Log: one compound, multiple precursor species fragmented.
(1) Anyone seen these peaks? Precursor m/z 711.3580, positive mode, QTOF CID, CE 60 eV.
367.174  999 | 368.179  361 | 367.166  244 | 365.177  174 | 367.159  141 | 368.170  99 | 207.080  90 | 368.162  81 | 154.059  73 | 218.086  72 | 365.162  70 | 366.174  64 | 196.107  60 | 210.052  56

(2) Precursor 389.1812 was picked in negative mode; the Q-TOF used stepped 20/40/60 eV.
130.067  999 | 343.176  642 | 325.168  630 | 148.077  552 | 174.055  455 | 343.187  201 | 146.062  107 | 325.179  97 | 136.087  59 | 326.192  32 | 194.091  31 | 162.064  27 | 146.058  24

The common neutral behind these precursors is 344.1844 from 711.3580 as [2M+Na]+, 344.1830 from 389.1812 as [M+HCOO]-.
1. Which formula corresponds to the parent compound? C18H24N4O3
2. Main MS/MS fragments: from the [M+HCOO]- precursor, 343.176 C18H23N4O3-; 325.168 C18H21N4O2-; 174.055 C10H8NO2-; 148.077 C9H10NO-; 130.067 C9H8N-
3. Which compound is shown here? 1-[(1S,2R)-2-hydroxy-2,3-dihydro-1H-inden-1-yl]-3-[1-(2-methoxyethyl)-3,5-dimethyl-1H-pyrazol-4-yl]urea
4. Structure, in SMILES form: COCCn1nc(C)c(NC(=O)NC2c3ccccc3CC2O)c1C
